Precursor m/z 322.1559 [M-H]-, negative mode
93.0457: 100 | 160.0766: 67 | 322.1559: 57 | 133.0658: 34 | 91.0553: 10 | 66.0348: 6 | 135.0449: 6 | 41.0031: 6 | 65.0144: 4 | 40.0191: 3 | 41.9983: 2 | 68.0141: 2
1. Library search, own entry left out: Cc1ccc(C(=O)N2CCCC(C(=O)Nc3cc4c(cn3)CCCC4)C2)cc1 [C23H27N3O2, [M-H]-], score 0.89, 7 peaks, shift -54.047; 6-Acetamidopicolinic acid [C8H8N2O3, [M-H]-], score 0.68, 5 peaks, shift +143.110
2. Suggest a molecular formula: C19H21N3O2
3. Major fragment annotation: 160.0766 C10H10NO-; 133.0658 C9H9O-; 93.0457 C5H5N2-
4. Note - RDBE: 11
5. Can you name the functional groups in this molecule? amide, benzene ring, pyridine, piperidine
6. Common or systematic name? 1-(4-methylbenzoyl)-N-(pyridin-4-yl)piperidine-3-carboxamide
7. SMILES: Cc1ccc(C(=O)N2CCCC(C(=O)Nc3ccncc3)C2)cc1
8. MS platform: Orbitrap ID-X, MSn scans merged into one pseudo-MS2
9. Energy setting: merged NCE 20/40/45/60
